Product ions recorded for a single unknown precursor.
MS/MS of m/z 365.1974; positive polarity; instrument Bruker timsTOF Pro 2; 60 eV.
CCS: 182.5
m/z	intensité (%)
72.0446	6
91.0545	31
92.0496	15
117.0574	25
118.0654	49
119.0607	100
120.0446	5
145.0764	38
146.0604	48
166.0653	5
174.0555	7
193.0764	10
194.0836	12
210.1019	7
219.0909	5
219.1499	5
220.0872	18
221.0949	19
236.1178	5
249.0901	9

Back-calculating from [M+H]+, 365.1974 - 1.0073 yields a neutral mass of 364.1901 Da.
Tolerance 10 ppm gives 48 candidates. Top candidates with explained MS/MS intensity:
C21H24N4O2 +0.5 ppm, 100%
C14H21FN10O +4.8 ppm, 92%
C17H20N10 +7.9 ppm, 83%
Formula C21H24N4O2 matches the most product ion signal (+0.5 ppm, 12 rings plus double bonds).
With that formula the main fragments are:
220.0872 C14H10N3+, loss of C7H15NO2
146.0604 C9H8NO+, loss of C12H17N3O
145.0764 C9H9N2+, loss of C12H16N2O2
119.0607 C7H7N2+, loss of C14H18N2O2
118.0654 C8H8N+, loss of C13H17N3O2
117.0574 C8H7N+, loss of C13H18N3O2
92.0496 C6H6N+, loss of C15H19N3O2
Observed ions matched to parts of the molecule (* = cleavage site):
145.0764 *C(C)n1cnc2ccccc21
119.0607 *n1cnc2ccccc21
92.0496 *Nc1cccc(*)c1
The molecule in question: 3-[2-(1H-1,3-benzodiazol-1-yl)propanamido]-N,N-diethylbenzamide (C21H24N4O2), SMILES CC(C(=O)Nc1cccc(C(=O)N(CC)CC)c1)n1cnc2ccccc21.
